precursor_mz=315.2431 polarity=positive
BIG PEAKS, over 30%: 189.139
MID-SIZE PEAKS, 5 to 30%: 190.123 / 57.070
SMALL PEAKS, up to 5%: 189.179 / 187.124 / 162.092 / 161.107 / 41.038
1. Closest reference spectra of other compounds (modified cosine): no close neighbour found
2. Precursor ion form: [M+H]+
3. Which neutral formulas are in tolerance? C20H30N2O (0.0 ppm), C10H28F2N8O (+1.3 ppm), C17H31FN2O2 (-3.6 ppm), C15H30F4N2 (+4.2 ppm), C13H27FN8 (+4.9 ppm)
4. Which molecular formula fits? C20H30N2O
5. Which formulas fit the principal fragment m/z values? 189.139 C12H17N2+, 57.070 C4H9+
6. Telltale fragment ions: 57.070 = butyl cation
7. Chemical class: Organic nitrogen compounds > Organonitrogen compounds > N-arylamides
8. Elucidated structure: CCCC(CCC)C(=O)Nc1c2c(nc3c1CCC3)CCCC2
9. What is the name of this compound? N-{1H,2H,3H,5H,6H,7H,8H-CYCLOPENTA[B]QUINOLIN-9-YL}-2-PROPYLPENTANAMIDE
10. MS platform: Orbitrap ID-X
11. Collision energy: NCE 60%
